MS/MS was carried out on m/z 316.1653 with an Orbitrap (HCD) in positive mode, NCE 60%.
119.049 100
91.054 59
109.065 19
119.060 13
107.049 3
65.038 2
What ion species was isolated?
[M+H]+
Possible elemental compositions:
C17H21N3O3 (-0.9 ppm), C12H22ClN7O (+1.9 ppm), C10H21N9OS (-3.0 ppm), C10H27ClN5O2P (-3.4 ppm), C17H24ClF2N (+4.7 ppm); 17 CHNOPSFCl formulas within 5 ppm
Formula:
C17H21N3O3
What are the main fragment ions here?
119.049 C8H7O+; 109.065 C7H9O+; 91.054 C7H7+
Moieties:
amide, imide, urea, benzene ring, piperidine
Tentative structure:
Cc1ccccc1C(=O)N1CCC2(CC1)C(=O)N(C)C(=O)N2C
What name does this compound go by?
1,3-dimethyl-8-(2-methylbenzoyl)-1,3,8-triazaspiro[4.5]decane-2,4-dione
